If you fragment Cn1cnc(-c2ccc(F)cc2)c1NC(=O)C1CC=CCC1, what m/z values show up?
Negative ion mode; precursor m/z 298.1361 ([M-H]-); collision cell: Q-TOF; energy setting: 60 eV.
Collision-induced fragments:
# DOMINANT (>30%)
176.0637 202.0418
# INTERMEDIATE (5-30%)
134.0391 175.0556 201.0351 226.0764
# MINOR (<5%)
67.0302 159.0349
Collision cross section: 171.1
